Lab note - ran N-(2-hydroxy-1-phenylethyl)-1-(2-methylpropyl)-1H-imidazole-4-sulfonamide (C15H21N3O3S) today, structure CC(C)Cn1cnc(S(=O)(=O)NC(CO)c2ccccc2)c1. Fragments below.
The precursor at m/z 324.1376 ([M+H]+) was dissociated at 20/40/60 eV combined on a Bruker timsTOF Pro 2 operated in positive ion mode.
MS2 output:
strong (>30%): 103.055 [C8H7+] 187.054 204.081
medium (5-30%): 77.039 [C6H5+] 121.065 [C8H9O+] 130.991 [C3H3N2O2S+] 205.079 206.077 [C10H12N3S+]
CCS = 178.6
